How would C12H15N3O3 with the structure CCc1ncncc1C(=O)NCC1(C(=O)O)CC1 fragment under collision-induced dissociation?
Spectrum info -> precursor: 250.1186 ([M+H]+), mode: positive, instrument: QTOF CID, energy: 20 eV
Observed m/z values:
98.061,"7"; 116.071,"23"; 135.056,"100"; 153.067,"4"; 164.083,"6"; 232.108,"12"; 250.119,"64"
Ion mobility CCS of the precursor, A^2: 159.6
